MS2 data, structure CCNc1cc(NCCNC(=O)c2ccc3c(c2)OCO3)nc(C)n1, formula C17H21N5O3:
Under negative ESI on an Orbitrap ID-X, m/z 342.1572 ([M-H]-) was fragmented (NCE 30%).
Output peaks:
41.998;10.9 "CNO-", 151.098;100.0 "C7H11N4-", 164.035;7.6 "C8H6NO3-", 342.157;42.2 "C17H20N5O3-"
